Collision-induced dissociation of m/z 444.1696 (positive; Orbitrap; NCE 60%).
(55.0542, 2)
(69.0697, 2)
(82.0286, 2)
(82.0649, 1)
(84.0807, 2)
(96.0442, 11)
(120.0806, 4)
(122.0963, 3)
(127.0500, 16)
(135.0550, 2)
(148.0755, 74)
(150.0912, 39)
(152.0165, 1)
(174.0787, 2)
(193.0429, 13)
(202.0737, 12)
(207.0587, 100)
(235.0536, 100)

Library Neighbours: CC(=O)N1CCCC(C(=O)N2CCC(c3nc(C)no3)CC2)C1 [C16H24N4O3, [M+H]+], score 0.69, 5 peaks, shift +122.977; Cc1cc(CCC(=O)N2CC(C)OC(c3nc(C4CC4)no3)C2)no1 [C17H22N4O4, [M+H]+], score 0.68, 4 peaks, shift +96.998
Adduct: [M+H]+
Formula: C21H25N5O4S
Groups: amide, methoxy, thioether, piperidine, pyrimidine
Smiles: COc1cnc(OC2CCN(C(=O)CC3CSc4nc5c(c(=O)n43)CCC5)CC2)nc1
